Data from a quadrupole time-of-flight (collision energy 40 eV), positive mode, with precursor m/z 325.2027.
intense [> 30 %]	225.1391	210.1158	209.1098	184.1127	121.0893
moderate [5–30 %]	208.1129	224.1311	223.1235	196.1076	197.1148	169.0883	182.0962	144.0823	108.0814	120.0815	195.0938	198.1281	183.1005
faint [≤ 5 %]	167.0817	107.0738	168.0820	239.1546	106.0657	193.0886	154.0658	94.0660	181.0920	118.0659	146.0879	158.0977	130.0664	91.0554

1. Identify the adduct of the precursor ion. [M+H]+
2. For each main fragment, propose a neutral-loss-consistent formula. 225.1391 C15H17N2+; 224.1311 C15H16N2+; 223.1235 C15H15N2+; 210.1158 C14H14N2+; 209.1098 C14H13N2+; 208.1129 C15H14N+; 182.0962 C13H12N+; 121.0893 C8H11N+
3. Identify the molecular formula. C19H24N4O
4. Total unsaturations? 10
5. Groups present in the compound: lactam; tertiary amine; aniline nitrogen; benzene ring; pyridine; piperazine
6. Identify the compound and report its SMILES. Cc1cc(CNc2cccc(CN3CCNC(=O)C3)c2)cc(C)n1
